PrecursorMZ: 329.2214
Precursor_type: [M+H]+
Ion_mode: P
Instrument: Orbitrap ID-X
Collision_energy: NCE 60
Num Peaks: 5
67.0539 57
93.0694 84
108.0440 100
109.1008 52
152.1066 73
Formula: C20H28N2O2
Smiles: O=C(CC1CC2CCC(C1)N2)Nc1ccc(OC2CCCC2)cc1
